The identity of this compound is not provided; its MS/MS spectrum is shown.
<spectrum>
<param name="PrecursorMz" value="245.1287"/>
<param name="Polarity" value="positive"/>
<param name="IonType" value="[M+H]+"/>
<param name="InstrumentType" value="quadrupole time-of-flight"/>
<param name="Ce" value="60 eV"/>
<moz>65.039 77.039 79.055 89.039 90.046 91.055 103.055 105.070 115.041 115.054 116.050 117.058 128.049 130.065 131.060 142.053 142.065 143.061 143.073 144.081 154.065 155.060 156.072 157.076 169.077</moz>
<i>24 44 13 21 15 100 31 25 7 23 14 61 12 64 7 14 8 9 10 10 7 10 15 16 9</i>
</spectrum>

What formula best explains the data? C14H16N2O2. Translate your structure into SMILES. Cc1ccccc1-n1ncc(C(=O)O)c1C(C)C. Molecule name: 1-(2-methylphenyl)-5-(propan-2-yl)-1H-pyrazole-4-carboxylic acid.
